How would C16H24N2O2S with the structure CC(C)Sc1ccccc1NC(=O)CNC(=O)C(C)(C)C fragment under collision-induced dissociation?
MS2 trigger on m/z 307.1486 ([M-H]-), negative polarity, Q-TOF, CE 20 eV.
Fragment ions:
123.015,227 "C6H5NS-";124.023,168 "C6H6NS-";140.072,442 "C7H10NO2-";150.003,60 "C7H4NOS-";166.070,340 "C9H12NS-";247.091,49 "C13H15N2OS-";265.102,189 "C13H17N2O2S-";307.149,999 "C16H23N2O2S-"
CCS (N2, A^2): 177.0
